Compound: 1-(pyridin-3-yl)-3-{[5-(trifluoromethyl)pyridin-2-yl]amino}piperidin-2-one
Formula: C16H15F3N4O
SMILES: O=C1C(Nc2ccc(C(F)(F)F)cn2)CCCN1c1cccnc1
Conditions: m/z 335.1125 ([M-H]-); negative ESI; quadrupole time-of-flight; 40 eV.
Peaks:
201.065 | 999 "C9H8F3N2-" / 200.020 | 890 "C8H3F3N2O-" / 93.046 | 405 "C5H5N2-" / 181.058 | 389 "C9H7F2N2-" / 161.033 | 222 "C6H4F3N2-" / 335.113 | 146 "C16H14F3N4O-" / 154.047 | 137 "C8H6F2N-" / 213.065 | 133 "C10H8F3N2-" / 161.051 | 96 "C9H6FN2-" / 146.023 | 64 "C6H3F3N-" / 214.036 | 60 "C9H5F3N2O-" / 174.053 | 60 "C8H7F3N-" / 119.060 | 58 "C7H7N2-" / 187.048 | 42 "C8H6F3N2-" / 229.059 | 37 "C10H8F3N2O-" / 213.028 | 37 "C9H4F3N2O-" / 307.119 | 33 "C15H14F3N4-" / 117.046 | 28 "C7H5N2-" / 133.076 | 22 "C8H9N2-" / 141.046 | 22 "C9H5N2-"
